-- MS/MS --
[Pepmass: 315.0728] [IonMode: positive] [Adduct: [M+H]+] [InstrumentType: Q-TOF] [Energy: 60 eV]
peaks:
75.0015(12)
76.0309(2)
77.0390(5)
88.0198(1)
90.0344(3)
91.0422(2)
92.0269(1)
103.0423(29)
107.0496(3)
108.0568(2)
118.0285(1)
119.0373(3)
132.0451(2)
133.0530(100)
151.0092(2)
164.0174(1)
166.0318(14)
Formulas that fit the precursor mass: C10H6F4N8 (+1.2 ppm), C15H14N4S2 (-1.5 ppm), C12H12F2N4O2S (+2.0 ppm); 73 CHNOPSFCl formulas within 10 ppm. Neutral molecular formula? C12H12F2N4O2S. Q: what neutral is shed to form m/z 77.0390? C6H8F2N4O2S. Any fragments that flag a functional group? 77.0390 = phenyl. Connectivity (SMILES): COc1cccc(-c2nsc(NC(=O)NCC(F)F)n2)c1.
